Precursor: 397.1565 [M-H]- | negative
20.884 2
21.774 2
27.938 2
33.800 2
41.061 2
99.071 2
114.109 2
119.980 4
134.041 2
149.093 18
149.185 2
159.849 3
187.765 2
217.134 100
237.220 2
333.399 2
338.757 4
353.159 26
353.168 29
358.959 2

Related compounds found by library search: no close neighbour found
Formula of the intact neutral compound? C22H23FN2O4
Identify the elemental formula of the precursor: C22H22FN2O4-
Assigned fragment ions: 353.168 C21H22FN2O2-
Neutral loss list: CO2 (carbon dioxide) to 353.168
Functional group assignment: carboxylic acid, amide, benzene ring, piperidine, aryl fluoride
Can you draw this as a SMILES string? O=C(NC(C(=O)O)c1ccccc1)C1CCCN(C(=O)Cc2ccc(F)cc2)C1
MS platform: Bruker timsTOF Pro 2
Energy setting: stepped 20/40/60 eV
CCS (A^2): 270.5
